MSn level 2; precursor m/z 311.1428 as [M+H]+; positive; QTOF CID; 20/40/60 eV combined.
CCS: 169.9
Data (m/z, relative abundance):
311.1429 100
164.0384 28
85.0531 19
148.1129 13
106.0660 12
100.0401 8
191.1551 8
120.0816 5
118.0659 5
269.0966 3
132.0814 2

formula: C15H22N2O3S
smiles: C(C)C1CN(c2ccccc2)CCN1C(=O)CS(C)(=O)=O
